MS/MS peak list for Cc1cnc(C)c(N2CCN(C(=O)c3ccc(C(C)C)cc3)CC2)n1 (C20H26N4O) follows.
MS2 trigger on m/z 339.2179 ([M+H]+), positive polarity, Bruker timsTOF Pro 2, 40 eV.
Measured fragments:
strong (>30%): 147.081
medium (5-30%): 91.055 119.086 216.139
weak (<5%): 109.077 150.103
Collision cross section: 182.7
